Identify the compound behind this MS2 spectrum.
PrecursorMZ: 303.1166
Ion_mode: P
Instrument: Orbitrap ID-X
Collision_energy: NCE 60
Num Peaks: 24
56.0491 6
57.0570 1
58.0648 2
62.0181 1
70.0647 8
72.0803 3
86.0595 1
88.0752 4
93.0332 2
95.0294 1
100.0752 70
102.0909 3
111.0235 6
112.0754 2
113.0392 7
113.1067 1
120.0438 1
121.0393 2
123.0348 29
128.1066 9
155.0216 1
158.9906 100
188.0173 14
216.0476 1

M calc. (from [M+H]+): 303.1166 - 1.0073 = 302.1093 Da
Filtering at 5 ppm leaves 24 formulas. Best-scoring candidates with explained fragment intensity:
C16H18N2O2S +1.4 ppm, 53%
C13H19FN2O3S -2.4 ppm, 99%
C11H13F3N6O -3.2 ppm, 62%
C8H22N4O4S2 +3.6 ppm, 51%
C13H16F2N2O4 +5.0 ppm, 57%
Evidence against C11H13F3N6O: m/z 158.9906 is matched only by C6H4FO2S+ from C13H19FN2O3S.
Fragment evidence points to C13H19FN2O3S; deviation -2.4 ppm, 5 rings plus double bonds.
So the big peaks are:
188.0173 C7H7FNO2S+, loss of C6H13NO
158.9906 C6H4FO2S+, loss of C7H16N2O
128.1066 C7H14NO+, loss of C6H6FNO2S
102.0909 C5H12NO+, loss of C8H8FNO2S
100.0752 C5H10NO+, loss of C8H10FNO2S; methylene-morpholinium
88.0752 C4H10NO+, loss of C9H10FNO2S
70.0647 C4H8N+, loss of C9H12FNO3S
56.0491 C3H6N+, loss of C10H14FNO3S
Rough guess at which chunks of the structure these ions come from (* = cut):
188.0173 *CNS(=O)(=O)c1ccccc1F
158.9906 *S(=O)(=O)c1ccccc1F
128.1066 *CCCN1CCOCC1
102.0909 *CN1CCOCC1
These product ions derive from Fc1ccccc1S(=O)(=O)NCCCN1CCOCC1, molecular formula C13H19FN2O3S.
